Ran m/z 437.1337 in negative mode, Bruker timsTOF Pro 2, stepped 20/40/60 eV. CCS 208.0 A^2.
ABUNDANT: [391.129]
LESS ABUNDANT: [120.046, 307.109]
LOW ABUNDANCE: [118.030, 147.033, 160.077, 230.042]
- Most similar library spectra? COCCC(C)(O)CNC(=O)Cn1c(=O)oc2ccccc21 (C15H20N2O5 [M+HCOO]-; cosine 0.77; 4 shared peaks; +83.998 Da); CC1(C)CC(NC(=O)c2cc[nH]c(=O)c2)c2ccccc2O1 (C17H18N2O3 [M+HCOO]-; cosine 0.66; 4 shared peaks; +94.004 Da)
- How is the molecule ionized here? [M+HCOO]-
- What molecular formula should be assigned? C20H19F3N2O3
- Candidate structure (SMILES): O=C(NCc1ccc(OCC(F)(F)F)cc1)c1cccc(N2CCCC2=O)c1
